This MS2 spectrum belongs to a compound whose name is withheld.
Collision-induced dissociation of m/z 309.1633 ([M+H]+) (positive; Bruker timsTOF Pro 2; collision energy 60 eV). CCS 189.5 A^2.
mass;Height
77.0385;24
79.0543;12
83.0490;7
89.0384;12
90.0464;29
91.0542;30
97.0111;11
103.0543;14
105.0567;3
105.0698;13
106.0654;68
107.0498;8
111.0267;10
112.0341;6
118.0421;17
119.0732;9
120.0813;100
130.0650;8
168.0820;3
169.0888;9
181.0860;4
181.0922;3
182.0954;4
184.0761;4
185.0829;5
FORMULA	C16H24N2O2S
SMILES	CN(C)Cc1ccc(C(=O)NCC2(O)CCSCC2)cc1
